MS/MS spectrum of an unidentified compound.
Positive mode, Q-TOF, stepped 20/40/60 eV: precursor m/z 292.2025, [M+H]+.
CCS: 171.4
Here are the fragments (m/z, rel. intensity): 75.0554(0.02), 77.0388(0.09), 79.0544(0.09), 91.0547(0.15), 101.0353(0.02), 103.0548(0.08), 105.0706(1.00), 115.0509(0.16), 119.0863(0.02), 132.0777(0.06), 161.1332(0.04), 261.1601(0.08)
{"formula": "C16H25N3O2", "smiles": "CCC(NCC(=O)NC(=O)NC)C(C)(C)c1ccccc1", "name": "3-methyl-1-{2-[(2-methyl-2-phenylpentan-3-yl)amino]acetyl}urea"}
